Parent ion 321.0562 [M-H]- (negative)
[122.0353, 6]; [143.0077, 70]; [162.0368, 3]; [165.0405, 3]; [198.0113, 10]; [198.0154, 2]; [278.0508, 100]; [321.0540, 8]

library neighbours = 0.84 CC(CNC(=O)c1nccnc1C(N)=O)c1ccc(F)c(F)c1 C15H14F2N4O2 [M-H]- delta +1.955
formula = C14H12ClFN4O2
precursor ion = C14H11ClFN4O2-
fragments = 278.0508 C13H10ClFN3O-, 165.0405 C6H5N4O2-, 143.0077 C7H5ClF-, 122.0353 C5H4N3O-
neutral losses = CHNO (isocyanic acid) to 278.0508
groups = amide; benzene ring; aryl fluoride; aryl chloride
smiles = NC(=O)c1nccnc1C(=O)NCCc1ccc(F)cc1Cl
instrument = Bruker timsTOF Pro 2
collision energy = 20/40/60 eV combined
ccs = 170.3
